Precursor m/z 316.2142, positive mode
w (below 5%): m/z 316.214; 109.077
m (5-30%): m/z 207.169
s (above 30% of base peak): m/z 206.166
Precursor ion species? [M+H]+
Formula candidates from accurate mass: C15H30N3O2P (-2.0 ppm), C9H27ClFN9 (+2.3 ppm), C16H30ClN3O (-2.6 ppm), C17H25N5O (+3.2 ppm); 10 CHNOPSFCl formulas within 10 ppm
Give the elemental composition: C17H25N5O
MS2 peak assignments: 206.166 C12H20N3+
Unsaturation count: 8
Resolved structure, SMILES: CC(c1nc(C2CC2)no1)N1Cc2cnn(C)c2CC(C)(C)C1
Best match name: 3-cyclopropyl-5-(1-{1,7,7-trimethyl-1H,4H,5H,6H,7H,8H-pyrazolo[4,3-c]azepin-5-yl}ethyl)-1,2,4-oxadiazole
Which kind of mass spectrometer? Bruker timsTOF Pro 2
Collision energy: 20 eV
CCS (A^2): 176.6
